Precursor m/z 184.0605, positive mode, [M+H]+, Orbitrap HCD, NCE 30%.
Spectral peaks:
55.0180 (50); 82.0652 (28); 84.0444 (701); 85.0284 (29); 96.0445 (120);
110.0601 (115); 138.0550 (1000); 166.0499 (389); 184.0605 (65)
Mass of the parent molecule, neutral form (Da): 183.0532. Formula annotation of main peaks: 166.0499 C8H8NO3+; 138.0550 C7H8NO2+; 84.0444 C4H6NO+. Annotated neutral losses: H2O (water) to 166.0499, CH2O2 (formic acid (or H2O + CO)) to 138.0550. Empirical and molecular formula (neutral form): C8H9NO4. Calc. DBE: 5. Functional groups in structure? carboxylic acid, phenol, pyridine. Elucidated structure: Cc1cc(O)cc(=O)n1CC(=O)O.
